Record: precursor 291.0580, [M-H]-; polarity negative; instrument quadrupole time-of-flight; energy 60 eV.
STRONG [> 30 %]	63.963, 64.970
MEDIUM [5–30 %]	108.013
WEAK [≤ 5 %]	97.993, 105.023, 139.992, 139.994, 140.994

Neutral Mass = 292.0648
Formula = C11H17ClN2O3S
Smiles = CCCOc1ccc(NS(=O)(=O)N(C)C)cc1Cl
Name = [(3-chloro-4-propoxyphenyl)sulfamoyl]dimethylamine
